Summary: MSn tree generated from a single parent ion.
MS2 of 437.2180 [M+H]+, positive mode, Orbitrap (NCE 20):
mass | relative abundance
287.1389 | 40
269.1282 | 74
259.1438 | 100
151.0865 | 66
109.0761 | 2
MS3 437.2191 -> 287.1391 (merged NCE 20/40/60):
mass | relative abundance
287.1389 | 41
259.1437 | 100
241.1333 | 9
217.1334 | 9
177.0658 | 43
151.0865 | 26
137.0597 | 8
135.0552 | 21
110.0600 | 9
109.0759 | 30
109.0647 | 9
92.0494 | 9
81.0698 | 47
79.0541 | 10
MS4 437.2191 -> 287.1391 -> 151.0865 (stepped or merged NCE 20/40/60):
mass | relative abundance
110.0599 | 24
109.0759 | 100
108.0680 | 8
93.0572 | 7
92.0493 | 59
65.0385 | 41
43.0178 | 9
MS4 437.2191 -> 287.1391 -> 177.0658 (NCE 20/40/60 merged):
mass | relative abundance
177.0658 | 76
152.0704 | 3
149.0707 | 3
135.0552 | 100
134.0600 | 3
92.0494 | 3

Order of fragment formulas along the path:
C24H29N4O4+ -(C8H10N2O)-> C16H19N2O3+ -(C8H8O2)-> C8H11N2O+
C24H29N4O4+ -(C8H10N2O)-> C16H19N2O3+ -(C7H10O)-> C9H9N2O2+
Q: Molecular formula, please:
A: C24H28N4O4
Q: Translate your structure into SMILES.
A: CC(=O)Nc1cccc(NC(=O)C2CCC(C(=O)Nc3cccc(NC(C)=O)c3)CC2)c1
